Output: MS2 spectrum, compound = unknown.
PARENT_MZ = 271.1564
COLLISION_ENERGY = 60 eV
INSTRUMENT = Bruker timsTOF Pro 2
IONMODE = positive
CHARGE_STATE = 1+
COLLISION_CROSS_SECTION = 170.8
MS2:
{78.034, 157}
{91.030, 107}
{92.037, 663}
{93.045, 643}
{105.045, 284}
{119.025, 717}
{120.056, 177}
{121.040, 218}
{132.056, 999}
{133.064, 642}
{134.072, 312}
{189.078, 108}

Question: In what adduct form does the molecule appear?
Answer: [M+H]+
Question: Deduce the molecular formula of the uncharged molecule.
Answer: C15H18N4O
Question: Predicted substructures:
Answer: amide, pyridine
Question: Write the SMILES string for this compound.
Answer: Cc1nnc2ccc(C(=O)N3CC4(CCCC4)C3)cn12
Question: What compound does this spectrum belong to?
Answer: 2-{3-methyl-[1,2,4]triazolo[4,3-a]pyridine-6-carbonyl}-2-azaspiro[3.4]octane
